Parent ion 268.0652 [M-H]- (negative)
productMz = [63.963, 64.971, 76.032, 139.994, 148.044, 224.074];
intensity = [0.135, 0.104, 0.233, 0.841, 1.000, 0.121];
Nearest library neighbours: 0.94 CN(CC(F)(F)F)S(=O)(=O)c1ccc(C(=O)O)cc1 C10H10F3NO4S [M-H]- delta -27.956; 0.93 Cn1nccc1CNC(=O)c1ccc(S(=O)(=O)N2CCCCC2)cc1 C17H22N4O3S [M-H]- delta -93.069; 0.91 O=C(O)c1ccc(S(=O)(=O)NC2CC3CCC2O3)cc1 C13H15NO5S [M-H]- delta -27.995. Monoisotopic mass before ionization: 269.0722. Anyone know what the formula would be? C12H15NO4S. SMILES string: O=C(O)c1ccc(S(=O)(=O)N2CCCCC2)cc1. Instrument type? Bruker timsTOF Pro 2. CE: 40 eV. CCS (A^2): 166.1.
